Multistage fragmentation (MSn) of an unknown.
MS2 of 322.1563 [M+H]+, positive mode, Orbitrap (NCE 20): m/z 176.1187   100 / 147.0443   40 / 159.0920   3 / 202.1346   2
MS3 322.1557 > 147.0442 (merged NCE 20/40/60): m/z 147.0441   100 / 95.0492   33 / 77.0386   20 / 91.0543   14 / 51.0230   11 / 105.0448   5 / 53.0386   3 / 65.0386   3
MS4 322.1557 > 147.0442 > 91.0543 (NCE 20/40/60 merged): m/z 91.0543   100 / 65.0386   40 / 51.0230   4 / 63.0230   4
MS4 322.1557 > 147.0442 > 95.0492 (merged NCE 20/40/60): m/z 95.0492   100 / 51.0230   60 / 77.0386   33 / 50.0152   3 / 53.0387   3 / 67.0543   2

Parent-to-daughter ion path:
C19H20N3O2+ -(C10H13N3)-> C9H7O2+ -(C2O2)-> C7H7+
C19H20N3O2+ -(C10H13N3)-> C9H7O2+ -(C3O)-> C6H7O+
Provide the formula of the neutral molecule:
C19H19N3O2
Compound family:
Piperazines
SMILES:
O=C(C=CN1CC2CC1CN2c1ccccn1)c1ccccc1O
Q: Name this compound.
1-(2-hydroxyphenyl)-3-[5-(pyridin-2-yl)-2,5-diazabicyclo[2.2.1]heptan-2-yl]prop-2-en-1-one
